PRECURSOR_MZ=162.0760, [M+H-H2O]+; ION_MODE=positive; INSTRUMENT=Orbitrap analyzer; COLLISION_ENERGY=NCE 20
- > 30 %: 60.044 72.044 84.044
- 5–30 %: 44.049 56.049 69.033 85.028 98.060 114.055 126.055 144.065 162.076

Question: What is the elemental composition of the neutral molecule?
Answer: C6H13NO5
Question: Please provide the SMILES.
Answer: NC(C(O)C=O)C(O)C(O)CO
Question: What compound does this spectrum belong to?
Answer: Kanosamine
